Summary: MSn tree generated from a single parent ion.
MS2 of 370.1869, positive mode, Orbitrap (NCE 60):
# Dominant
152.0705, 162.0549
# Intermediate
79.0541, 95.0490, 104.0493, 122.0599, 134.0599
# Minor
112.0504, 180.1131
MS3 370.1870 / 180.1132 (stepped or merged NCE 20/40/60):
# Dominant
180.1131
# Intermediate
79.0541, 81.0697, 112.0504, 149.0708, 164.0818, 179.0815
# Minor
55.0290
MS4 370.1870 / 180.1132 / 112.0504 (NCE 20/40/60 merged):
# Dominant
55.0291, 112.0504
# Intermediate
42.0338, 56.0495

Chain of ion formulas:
C19H24N5O3+, minus C10H10N2O2 gives C9H14N3O+, minus C5H8 gives C4H6N3O+
1. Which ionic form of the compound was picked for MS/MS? [M+H]+
2. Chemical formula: C19H23N5O3
3. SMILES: Cn1c(C2C(C3CC3)CCN2C(=O)c2cnc3c(c2)CCOC3)n[nH]c1=O
